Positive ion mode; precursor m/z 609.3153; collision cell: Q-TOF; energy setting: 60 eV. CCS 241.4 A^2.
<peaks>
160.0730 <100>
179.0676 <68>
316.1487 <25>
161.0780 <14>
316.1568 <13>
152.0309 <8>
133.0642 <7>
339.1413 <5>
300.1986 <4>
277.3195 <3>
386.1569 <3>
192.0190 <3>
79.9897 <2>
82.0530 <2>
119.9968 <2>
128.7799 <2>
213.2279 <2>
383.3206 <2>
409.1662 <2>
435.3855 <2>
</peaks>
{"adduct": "[2M+Na]+", "formula": "C16H23NO4", "smiles": "CCOc1ccccc1NC(=O)CC(C)(C(=O)O)C(C)C", "name": "2-{[(2-ethoxyphenyl)carbamoyl]methyl}-2,3-dimethylbutanoic acid"}
